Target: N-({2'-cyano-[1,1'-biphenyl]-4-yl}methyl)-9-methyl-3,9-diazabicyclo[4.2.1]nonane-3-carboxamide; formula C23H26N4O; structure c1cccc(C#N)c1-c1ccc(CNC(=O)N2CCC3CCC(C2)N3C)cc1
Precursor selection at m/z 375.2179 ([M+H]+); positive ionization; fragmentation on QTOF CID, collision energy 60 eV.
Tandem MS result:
{[79.055,39] [81.071,52] [99.056,52] [111.056,75] [125.071,39] [165.070,44] [167.118,72] [192.081,100]}
